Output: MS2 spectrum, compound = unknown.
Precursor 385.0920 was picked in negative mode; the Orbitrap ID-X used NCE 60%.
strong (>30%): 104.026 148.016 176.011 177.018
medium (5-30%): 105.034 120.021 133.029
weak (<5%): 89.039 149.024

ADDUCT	[M-H]-
FORMULA	C20H18O8
CLASS	Coumarinolignans
SMILES	COc1cc(C2Oc3cc4oc(=O)ccc4cc3OC2CO)cc(OC)c1O
NAME	Moluccanin
REPORTED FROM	Aleurites moluccanus
